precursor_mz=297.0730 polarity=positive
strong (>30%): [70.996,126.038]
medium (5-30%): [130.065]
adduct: [M+H]+
formula: C13H16N2O2S2
precursor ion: C13H17N2O2S2+
smiles: CCc1nc(CNc2ccccc2S(C)(=O)=O)cs1
instrument: Bruker timsTOF Pro 2
collision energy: 40 eV
ccs: 160.6
